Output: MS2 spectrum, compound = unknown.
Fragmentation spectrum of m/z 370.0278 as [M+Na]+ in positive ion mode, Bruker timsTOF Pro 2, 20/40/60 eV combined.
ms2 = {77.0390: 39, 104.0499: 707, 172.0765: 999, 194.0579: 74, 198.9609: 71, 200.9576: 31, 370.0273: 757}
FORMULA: C17H14ClNO3S
SMILES: Cc1oc(-c2ccccc2)nc1CS(=O)(=O)c1cccc(Cl)c1
